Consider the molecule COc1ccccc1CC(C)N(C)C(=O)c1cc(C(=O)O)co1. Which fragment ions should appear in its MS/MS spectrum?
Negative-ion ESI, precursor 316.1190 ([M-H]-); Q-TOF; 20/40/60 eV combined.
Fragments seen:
mz,intensity,formula
272.129,100,C16H18NO3-
124.041,15,C6H6NO2-
316.119,7,C17H18NO5-
106.043,7,C7H6O-
96.046,4,C5H6NO-
138.056,3,C7H8NO2-
CCS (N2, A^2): 175.6
